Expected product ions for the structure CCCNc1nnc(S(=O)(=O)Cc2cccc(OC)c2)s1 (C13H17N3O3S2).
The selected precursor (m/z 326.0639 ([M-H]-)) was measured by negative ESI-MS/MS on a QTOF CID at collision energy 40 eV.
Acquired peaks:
63.963  1000 <O2S->
83.062  149
106.043  318
121.066  321 <C8H9O->
185.027  92 <C8H9O3S->
185.033  36
CCS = 168.9
